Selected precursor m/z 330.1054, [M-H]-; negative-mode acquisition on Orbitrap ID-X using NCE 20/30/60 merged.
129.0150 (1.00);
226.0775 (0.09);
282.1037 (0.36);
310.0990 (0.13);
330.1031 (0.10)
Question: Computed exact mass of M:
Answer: 331.1132
Question: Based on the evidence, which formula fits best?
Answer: C17H15F2N3O2
Question: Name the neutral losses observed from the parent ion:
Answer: FH (hydrogen fluoride) to 310.0990
Question: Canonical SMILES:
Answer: c1ccc2nc(NC(=O)COc3ccc(F)cc3F)n(CC)c2c1
